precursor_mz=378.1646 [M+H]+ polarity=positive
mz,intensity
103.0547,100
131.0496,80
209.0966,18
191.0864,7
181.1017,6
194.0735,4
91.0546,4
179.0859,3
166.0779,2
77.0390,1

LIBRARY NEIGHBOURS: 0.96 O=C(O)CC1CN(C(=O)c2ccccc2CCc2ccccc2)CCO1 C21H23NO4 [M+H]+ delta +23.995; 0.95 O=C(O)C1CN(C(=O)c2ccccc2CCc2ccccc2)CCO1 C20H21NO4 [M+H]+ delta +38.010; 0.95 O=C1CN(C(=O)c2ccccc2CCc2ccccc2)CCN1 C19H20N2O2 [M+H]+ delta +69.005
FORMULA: C22H23N3OS
FRAGMENTS: 209.0966 C15H13O+, 131.0496 C9H7O+, 103.0547 C8H7+
DIAGNOSTIC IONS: 91.0546 = benzyl/tropylium
SMILES: O=C(c1ccccc1CCc1ccccc1)N1CCN(c2nccs2)CC1
INSTRUMENT: Bruker timsTOF Pro 2
COLLISION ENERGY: 40 eV
CCS: 183.0
